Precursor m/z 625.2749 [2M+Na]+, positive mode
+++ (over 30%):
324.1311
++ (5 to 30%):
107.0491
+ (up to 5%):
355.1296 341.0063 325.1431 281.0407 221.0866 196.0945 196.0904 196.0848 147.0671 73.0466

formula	C16H19N3O3
precursor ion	C32H38N6NaO6+
diagnostic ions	107.0491 = hydroxybenzyl
groups	amide; benzene ring
smiles	CCOc1ccc(CN(C)C(=O)c2ccc(=O)n(C)n2)cc1
name	N-[(4-ethoxyphenyl)methyl]-N,1-dimethyl-6-oxo-1,6-dihydropyridazine-3-carboxamide
instrument	Bruker timsTOF Pro 2
collision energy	40 eV
ccs	246.9
